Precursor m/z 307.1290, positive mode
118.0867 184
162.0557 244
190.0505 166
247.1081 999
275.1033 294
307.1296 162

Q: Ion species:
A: [M+H]+
Q: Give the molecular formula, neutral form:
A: C15H18N2O5
Q: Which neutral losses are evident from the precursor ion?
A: CH4O (methanol) to 275.1033
Q: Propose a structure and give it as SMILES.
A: COC(=O)C(C)N(C)C(=O)Cc1nc(-c2ccco2)oc1C
Q: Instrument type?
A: Bruker timsTOF Pro 2
Q: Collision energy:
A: 20 eV
Q: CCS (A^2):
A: 171.0
